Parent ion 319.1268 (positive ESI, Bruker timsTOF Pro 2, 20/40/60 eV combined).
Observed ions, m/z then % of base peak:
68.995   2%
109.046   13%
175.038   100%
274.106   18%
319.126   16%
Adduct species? [M+H]+. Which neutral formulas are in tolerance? C14H17F3N2O3 (+1.2 ppm), C10H24FN2O4PS (+5.3 ppm), C16H18N2O5 (-6.4 ppm), C8H20ClFN6O4 (-7.3 ppm); 55 CHNOPSFCl formulas within 10 ppm. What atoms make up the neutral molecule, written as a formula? C14H17F3N2O3. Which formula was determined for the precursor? C14H18F3N2O3+. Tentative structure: CC1OCCN(Cc2ccc(OC(F)(F)F)cc2)C1C(N)=O.
